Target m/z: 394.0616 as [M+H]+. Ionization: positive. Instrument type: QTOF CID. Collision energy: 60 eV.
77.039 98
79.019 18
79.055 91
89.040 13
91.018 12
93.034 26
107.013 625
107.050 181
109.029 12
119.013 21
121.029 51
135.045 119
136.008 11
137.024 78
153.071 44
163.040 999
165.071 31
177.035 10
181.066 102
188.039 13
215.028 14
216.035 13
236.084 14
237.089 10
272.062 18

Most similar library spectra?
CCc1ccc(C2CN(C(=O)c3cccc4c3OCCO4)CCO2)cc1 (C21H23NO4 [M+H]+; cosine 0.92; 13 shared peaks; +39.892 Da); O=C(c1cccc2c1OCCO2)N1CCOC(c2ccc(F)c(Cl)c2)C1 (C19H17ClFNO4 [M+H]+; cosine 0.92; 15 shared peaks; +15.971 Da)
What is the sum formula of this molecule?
C19H17Cl2NO4
Top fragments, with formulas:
163.040 C9H7O3+; 107.050 C7H7O+; 107.013 C6H3O2+
Product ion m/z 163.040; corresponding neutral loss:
C10H11Cl2NO
Signature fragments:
77.039 = phenyl
Which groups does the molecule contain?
amide; benzene ring; morpholine; aryl chloride
Substance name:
2-(3,4-dichlorophenyl)-4-(2,3-dihydro-1,4-benzodioxine-5-carbonyl)morpholine
Enter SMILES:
O=C(c1cccc2c1OCCO2)N1CCOC(c2ccc(Cl)c(Cl)c2)C1
